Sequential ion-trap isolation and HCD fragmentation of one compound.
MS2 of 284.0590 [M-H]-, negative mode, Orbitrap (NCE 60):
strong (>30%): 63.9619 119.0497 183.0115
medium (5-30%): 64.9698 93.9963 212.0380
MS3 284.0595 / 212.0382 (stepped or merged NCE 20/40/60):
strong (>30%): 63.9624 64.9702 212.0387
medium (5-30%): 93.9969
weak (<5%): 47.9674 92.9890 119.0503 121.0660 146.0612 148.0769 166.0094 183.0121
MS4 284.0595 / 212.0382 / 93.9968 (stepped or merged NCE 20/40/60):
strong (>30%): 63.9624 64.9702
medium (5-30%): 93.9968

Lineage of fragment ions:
C12H14NO5S-, minus C3H4O2 gives C9H10NO3S-, minus C8H6O gives CH4NO2S-
Formula	C12H15NO5S
Smiles	CC(C(=O)O)N(C)S(=O)(=O)c1ccc2c(c1)CCO2
